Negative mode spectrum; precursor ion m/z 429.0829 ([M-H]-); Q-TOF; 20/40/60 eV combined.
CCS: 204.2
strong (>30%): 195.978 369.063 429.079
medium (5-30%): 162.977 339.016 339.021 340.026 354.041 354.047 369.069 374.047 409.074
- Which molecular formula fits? C19H18ClF3N2O4
- Which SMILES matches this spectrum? COc1cc2c(cc1OC)CN(C(=O)Cn1cc(C(F)(F)F)cc(Cl)c1=O)CC2
